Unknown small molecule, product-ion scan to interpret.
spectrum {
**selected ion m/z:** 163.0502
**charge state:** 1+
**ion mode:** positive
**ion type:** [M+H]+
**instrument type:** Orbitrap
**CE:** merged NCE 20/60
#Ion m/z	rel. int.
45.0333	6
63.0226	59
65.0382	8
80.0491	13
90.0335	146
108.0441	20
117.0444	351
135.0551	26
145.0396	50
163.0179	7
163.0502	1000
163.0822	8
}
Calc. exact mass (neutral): 162.0429
Precursor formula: C8H7N2O2+
What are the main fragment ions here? 145.0396 C8H5N2O+; 117.0444 C7H5N2+
What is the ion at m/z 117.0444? C7H5N2+
Molecular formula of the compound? C8H6N2O2
Molecular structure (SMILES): O=C(O)c1c[nH]c2cccnc12
